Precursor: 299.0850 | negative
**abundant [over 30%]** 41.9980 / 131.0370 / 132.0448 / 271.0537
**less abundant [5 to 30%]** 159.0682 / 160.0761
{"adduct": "[M-H]-", "formula": "C16H16N2O2S", "name": "1-ETHYL-2-OXO-N-[(THIOPHEN-2-YL)METHYL]-2,3-DIHYDRO-1H-INDOLE-5-CARBOXAMIDE", "smiles": "CCN1C(=O)Cc2cc(C(=O)NCc3cccs3)ccc21", "instrument": "Orbitrap ID-X", "collision_energy": "NCE 60"}
